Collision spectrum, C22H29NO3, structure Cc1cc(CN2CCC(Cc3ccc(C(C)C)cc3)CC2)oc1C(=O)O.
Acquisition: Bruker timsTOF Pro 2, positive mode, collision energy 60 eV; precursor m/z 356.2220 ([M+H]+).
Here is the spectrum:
<pre>
83.050 [32]
93.034 [56]
95.050 [6]
105.071 [3]
111.045 [63]
131.087 [3]
133.102 [4]
139.040 [100]
218.191 [3]
</pre>
CCS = 200.2
